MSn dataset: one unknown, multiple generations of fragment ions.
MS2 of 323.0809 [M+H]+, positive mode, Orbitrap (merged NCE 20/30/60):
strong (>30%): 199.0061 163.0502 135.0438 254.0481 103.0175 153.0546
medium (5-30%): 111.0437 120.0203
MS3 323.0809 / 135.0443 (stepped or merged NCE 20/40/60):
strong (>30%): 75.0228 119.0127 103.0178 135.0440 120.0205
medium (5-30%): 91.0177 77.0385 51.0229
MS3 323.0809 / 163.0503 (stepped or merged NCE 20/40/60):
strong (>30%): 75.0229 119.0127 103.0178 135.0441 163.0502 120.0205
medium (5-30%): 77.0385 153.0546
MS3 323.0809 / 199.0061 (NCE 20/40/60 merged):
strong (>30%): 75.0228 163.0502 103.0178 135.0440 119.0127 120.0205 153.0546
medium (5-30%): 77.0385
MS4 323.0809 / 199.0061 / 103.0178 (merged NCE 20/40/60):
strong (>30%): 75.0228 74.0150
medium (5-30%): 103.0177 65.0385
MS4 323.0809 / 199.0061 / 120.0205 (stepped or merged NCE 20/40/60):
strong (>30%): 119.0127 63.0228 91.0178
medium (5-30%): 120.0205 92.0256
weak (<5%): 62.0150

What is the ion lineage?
C13H15N4O4S+, minus C5H8N4O2S gives C8H7O2+
C13H15N4O4S+, minus C5H8N4 gives C8H7O4S+, minus CH4O3S gives C7H3O+
C13H15N4O4S+, minus C5H8N4 gives C8H7O4S+, minus CH3O2S gives C7H4O2+
{"formula": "C13H14N4O4S", "smiles": "COC(=O)c1ccc(S(=O)(=O)N2CC(n3ccnn3)C2)cc1"}
